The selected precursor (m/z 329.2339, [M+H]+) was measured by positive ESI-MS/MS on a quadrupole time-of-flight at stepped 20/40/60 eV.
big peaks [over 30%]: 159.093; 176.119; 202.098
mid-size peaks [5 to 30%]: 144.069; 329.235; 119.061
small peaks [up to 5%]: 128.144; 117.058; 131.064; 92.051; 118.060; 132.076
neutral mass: 328.2263
precursor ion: C19H29N4O+
fragments: 202.098 C11H12N3O+; 176.119 C10H14N3+; 159.093 C10H11N2+
formula: C19H28N4O
rdbe: 8
groups: urea; benzene ring; pyrazole
smiles: CCC1CCC(NC(=O)NCCc2nn(C)c3ccccc23)CC1
name: 1-(4-ethylcyclohexyl)-3-[2-(1-methyl-1H-indazol-3-yl)ethyl]urea
